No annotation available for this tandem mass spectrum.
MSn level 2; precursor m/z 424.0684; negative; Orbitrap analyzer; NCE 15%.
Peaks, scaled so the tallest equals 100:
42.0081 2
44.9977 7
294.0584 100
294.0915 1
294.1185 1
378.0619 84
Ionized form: [M+HCOO]-. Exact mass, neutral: 379.0701. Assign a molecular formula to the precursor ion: C22H18NO4S2-. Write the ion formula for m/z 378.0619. C21H16NO2S2-. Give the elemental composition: C21H17NO2S2. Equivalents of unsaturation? 14. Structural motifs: amide, alcohol, benzene ring, thiophene. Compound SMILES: O=C(NCC(O)(c1ccsc1)c1cccs1)c1cccc2ccccc12.
